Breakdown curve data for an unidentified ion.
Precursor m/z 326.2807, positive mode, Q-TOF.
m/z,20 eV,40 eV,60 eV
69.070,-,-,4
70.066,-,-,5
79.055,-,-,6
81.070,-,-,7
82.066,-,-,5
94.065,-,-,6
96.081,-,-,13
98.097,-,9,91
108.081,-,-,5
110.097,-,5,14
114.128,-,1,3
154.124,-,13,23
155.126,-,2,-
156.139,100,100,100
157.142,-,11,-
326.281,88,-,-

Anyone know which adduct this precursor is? [M+H]+
What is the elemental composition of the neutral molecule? C18H35N3O2
Output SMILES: CCC1CCCCN1C(=O)CNCC1CCN(CC(C)O)CC1
